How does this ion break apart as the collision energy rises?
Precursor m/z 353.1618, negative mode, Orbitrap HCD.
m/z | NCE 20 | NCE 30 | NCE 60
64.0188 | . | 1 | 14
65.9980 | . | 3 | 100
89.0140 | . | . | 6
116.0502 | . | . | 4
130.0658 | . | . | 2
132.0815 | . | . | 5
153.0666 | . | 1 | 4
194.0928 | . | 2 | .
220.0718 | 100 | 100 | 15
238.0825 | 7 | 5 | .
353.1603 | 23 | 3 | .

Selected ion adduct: [M-H]-
Peak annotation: 220.0718 C10H10N3O3-; 64.0188 C4H2N-
Deduce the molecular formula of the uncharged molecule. C19H22N4O3
Likely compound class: Indoles and derivatives
Proposed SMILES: CC1Cc2ccccc2N1C(=O)Cc1nc(=O)cc(N2CCOCC2)[nH]1
